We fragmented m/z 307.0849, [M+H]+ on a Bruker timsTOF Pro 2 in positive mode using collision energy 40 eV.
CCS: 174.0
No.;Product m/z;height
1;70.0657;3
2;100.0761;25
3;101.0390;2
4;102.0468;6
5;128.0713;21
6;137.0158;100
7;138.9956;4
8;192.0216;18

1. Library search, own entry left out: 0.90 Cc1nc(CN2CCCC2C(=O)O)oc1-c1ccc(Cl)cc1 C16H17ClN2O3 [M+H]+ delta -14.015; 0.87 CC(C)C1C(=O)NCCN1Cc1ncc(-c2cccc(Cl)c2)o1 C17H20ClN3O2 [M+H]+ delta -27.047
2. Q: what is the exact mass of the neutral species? 306.0771
3. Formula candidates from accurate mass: C10H12F2N4O5 (+0.2 ppm), C8H15ClN8OS (-0.6 ppm), C15H15ClN2O3 (+1.6 ppm); 67 CHNOPSFCl formulas within 10 ppm
4. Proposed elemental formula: C15H15ClN2O3
5. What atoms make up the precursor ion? C15H16ClN2O3+
6. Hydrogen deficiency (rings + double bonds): 9
7. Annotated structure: O=C(O)C1CCCN1Cc1ncc(-c2cccc(Cl)c2)o1
8. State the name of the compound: (2R)-1-{[5-(3-chlorophenyl)-1,3-oxazol-2-yl]methyl}pyrrolidine-2-carboxylic acid
